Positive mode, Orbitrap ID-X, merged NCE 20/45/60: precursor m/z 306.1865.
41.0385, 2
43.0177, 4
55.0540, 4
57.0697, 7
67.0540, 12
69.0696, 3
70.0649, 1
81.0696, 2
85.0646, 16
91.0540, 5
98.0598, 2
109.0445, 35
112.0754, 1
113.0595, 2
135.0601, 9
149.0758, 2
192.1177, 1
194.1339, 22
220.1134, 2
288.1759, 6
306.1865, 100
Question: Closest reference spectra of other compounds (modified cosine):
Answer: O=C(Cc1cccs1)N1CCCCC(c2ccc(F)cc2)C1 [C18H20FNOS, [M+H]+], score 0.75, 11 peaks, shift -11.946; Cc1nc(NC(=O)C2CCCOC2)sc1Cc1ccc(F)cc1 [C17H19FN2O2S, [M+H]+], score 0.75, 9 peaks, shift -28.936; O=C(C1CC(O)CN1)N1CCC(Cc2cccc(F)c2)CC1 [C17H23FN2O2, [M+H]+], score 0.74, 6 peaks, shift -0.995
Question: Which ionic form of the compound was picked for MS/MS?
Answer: [M+H]+
Question: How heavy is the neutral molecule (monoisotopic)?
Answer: 305.1791
Question: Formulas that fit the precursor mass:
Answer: C18H24FNO2 (+0.4 ppm), C15H25F2NO3 (-3.4 ppm), C21H23NO (+4.1 ppm); 7 CHNOPSFCl formulas within 5 ppm
Question: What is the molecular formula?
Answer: C18H24FNO2
Question: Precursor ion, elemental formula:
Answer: C18H25FNO2+
Question: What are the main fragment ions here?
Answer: 194.1339 C12H17FN+, 135.0601 C9H8F+, 109.0445 C7H6F+, 85.0646 C5H9O+, 67.0540 C5H7+
Question: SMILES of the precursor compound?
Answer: O=C(C1CCOCC1)N1CCCCC(c2ccc(F)cc2)C1
